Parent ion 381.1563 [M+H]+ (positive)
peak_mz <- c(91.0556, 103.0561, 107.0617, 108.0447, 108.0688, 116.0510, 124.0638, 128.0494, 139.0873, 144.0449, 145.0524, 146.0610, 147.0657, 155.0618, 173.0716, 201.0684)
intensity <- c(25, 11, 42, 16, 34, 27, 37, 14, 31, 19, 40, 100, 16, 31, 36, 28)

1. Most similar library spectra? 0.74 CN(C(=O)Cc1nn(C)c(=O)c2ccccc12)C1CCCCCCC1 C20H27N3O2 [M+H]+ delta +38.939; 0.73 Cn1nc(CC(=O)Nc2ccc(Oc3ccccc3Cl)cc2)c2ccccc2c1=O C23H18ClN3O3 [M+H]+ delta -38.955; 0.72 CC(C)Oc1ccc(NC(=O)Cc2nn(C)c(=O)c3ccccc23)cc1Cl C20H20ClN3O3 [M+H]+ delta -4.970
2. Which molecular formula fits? C20H20N4O4
3. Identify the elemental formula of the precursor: C20H21N4O4+
4. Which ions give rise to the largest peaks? 173.0716 C10H9N2O+; 155.0618 C10H7N2+; 146.0610 C9H8NO+; 139.0873 C7H11N2O+; 116.0510 C8H6N+; 108.0688 C6H8N2+; 107.0617 C6H7N2+; 91.0556 C7H7+
5. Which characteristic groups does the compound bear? amide, methoxy, benzene ring
6. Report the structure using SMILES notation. COc1ccc(NC(C)=O)cc1NC(=O)Cc1nn(C)c(=O)c2ccccc12
7. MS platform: Bruker timsTOF Pro 2
8. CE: 60 eV
9. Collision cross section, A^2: 185.0
